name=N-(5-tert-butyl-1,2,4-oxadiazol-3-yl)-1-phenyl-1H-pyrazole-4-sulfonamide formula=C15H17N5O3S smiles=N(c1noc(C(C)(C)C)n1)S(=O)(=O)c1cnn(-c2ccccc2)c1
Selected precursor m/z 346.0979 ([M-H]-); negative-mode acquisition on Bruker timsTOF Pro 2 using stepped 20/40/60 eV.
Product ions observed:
peak_mz,intensity,Annotation
92.050,0.223,
116.051,0.190,
141.046,0.046,C9H5N2-
143.062,1.000,C9H7N2-
207.023,0.651,C9H7N2O2S-
247.029,0.492,
346.098,0.899,C15H16N5O3S-
CCS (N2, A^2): 186.1
